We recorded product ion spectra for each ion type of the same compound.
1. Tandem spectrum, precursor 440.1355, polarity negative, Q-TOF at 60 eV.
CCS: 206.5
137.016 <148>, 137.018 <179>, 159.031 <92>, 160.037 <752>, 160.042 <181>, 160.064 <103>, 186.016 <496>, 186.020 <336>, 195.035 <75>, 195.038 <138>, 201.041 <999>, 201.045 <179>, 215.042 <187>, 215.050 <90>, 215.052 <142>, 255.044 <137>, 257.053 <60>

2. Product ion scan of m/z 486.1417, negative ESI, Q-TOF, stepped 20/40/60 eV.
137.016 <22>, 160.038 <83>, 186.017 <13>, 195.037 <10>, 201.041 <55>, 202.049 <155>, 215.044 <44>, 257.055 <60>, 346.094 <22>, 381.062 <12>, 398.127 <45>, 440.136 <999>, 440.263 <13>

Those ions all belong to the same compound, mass 441.1428 from 440.1355 as [M-H]-; 441.1435 from 486.1417 as [M+HCOO]-.
Predicted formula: C21H23ClF3N3O2. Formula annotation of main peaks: from the [M+HCOO]- precursor, 440.136 C21H22ClF3N3O2-, 257.055 C11H8F3N2O2-, 202.049 C9H7F3NO-, 160.038 C7H5F3N-. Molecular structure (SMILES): CC(=O)Nc1cc(C(=O)NCC(CN(C)C)c2ccc(Cl)cc2)cc(C(F)(F)F)c1.
